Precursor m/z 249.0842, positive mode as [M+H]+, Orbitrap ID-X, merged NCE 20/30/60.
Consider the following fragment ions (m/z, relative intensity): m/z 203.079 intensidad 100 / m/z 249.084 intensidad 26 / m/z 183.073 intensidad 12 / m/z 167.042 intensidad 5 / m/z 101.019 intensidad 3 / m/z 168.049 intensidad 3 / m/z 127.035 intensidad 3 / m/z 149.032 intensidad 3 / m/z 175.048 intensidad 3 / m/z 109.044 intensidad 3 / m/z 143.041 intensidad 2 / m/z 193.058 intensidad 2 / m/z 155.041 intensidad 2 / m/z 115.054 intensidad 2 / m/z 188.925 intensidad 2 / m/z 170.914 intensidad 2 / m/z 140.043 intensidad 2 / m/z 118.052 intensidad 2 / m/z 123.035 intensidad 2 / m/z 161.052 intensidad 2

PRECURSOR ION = C10H12F3N2O2+
FRAGMENTS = 203.079 C9H10F3N2+; 183.073 C9H9F2N2+; 168.049 C8H6F2N2+; 167.042 C5H6F3N2O+
NEUTRAL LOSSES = CH2O2 (formic acid (or H2O + CO)) to 203.079
FORMULA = C10H11F3N2O2
GROUPS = carboxylic acid, pyrazole, trifluoromethyl
SMILES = CC(C(=O)O)n1nc(C(F)(F)F)cc1C1CC1
